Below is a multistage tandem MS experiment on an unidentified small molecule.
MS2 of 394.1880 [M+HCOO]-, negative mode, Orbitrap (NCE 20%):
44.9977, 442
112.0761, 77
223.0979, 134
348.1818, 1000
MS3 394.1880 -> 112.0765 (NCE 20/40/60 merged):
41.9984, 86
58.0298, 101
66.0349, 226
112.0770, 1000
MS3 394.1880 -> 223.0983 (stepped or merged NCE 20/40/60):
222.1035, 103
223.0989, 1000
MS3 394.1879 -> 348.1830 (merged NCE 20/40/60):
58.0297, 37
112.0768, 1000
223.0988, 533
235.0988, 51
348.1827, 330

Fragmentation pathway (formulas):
C21H24N5O3- -(C15H14N4O2)-> C6H10NO-
C21H24N5O3- -(C8H13NO3)-> C13H11N4-
C21H24N5O3- -(CH2O2)-> C20H22N5O-
FORMULA	C20H23N5O
SMILES	Cc1ccc(-c2nc3cnccn3c2NCCC(=O)NCC2CC2)cc1
NAME	N-(CYCLOPROPYLMETHYL)-3-{[2-(4-METHYLPHENYL)IMIDAZO[1,2-A]PYRAZIN-3-YL]AMINO}PROPANAMIDE
